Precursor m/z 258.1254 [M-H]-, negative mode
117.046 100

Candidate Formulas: C14H17N3O2 (+2.3 ppm), C12H22NO3P (-4.1 ppm), C9H18ClN7 (+5.6 ppm), C8H19F2N3O4 (-6.5 ppm), C7H14FN9O (+8.3 ppm); 12 CHNOPSFCl formulas within 10 ppm
Formula: C14H17N3O2
Smiles: O=C(NC1CCCCC1O)c1nc2ccccc2[nH]1
Instrument: Bruker timsTOF Pro 2
Collision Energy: 60 eV
